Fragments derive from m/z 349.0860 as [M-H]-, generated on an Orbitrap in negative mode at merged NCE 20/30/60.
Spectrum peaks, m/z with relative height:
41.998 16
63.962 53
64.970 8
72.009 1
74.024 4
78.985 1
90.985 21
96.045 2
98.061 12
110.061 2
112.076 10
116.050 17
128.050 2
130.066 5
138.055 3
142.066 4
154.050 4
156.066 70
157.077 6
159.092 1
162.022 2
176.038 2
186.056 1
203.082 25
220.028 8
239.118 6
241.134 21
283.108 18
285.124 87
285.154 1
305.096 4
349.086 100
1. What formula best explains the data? C16H18N2O5S
2. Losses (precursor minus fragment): O2S (sulfur dioxide) to 285.124
3. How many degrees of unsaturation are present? 9
4. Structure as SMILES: O=C(NC(Cc1c[nH]c2ccccc12)C(=O)O)C1CCS(=O)(=O)C1
